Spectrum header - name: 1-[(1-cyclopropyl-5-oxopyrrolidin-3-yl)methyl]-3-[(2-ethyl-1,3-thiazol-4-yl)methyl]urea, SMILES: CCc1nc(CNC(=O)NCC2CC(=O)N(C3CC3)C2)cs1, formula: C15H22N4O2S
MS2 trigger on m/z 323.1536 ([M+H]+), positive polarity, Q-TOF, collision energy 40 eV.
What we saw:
70.995:0.09
72.081:0.02
126.038:1.00
128.034:0.05
143.064:0.04
